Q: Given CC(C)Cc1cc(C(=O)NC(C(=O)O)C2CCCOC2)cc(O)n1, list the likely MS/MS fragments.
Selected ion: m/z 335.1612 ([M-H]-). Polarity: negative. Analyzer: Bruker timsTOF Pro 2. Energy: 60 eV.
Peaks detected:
mz 177.1036 intens 4
mz 150.0925 intens 26
mz 122.0982 intens 100
mz 108.0457 intens 8
mz 107.0380 intens 7
mz 80.0502 intens 5
